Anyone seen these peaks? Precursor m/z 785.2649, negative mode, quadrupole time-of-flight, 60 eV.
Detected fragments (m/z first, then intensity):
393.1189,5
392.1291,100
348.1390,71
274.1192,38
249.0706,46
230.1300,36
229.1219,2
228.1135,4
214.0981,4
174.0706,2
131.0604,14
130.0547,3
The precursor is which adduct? [2M-H]-
Best-matching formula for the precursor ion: C36H45N6O10S2-
Formula: C18H23N3O5S
Total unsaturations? 9
Any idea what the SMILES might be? Cc1nc2cc(C(=O)NC(C(=O)O)C(C)C)ccc2n1C1CCS(=O)(=O)C1
